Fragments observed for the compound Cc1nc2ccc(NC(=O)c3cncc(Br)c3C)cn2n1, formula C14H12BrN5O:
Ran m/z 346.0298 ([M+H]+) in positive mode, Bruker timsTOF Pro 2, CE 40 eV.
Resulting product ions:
mass: 122.0711 148.0744 149.0819 150.0666 169.9600 175.0617 197.9550 346.0298
norm. int.: 26 100 42 62 32 42 47 83
label: - - [C7H9N4+] - [C6H5BrN+] [C8H7N4O+] [C7H5BrNO+] [C14H13BrN5O+]
